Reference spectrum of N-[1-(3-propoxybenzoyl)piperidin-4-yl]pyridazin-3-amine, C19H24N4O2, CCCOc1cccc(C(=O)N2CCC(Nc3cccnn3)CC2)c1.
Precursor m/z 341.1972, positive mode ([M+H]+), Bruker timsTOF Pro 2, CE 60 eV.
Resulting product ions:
93.035:100 121.030:96 163.077:35 135.081:24 91.055:12 79.056:5 107.050:4 96.056:4
